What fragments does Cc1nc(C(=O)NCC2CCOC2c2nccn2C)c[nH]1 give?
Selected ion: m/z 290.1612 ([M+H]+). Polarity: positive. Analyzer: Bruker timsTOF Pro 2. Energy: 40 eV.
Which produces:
strong (>30%): 109.040 [C5H5N2O+] 135.092 [C8H11N2+] 153.103 [C8H13N2O+]
medium (5-30%): 83.050 [C5H7O+] 95.061 [C5H7N2+] 122.084 [C7H10N2+] 123.092 [C7H11N2+] 133.077 [C8H9N2+] 134.084 [C8H10N2+] 147.092 [C9H11N2+] 165.103 [C9H13N2O+]
weak (<5%): 81.045 [C4H5N2+] 107.061 [C6H7N2+] 120.069 [C7H8N2+] 121.077 [C7H9N2+] 138.067 [C6H8N3O+]
